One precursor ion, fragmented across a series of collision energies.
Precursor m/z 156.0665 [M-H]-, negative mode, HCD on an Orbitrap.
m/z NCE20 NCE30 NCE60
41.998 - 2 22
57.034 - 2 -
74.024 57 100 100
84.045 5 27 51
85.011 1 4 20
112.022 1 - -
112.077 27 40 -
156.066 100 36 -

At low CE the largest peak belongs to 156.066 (C7H10NO3-); by high CE, 74.024 (C2H4NO2-) is largest.
Question: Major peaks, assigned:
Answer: 112.077 C6H10NO-; 84.045 C4H6NO-; 74.024 C2H4NO2-; 41.998 CNO-
Question: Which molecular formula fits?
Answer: C7H11NO3
Question: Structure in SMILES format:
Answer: O=C(O)CNC(=O)C1CCC1
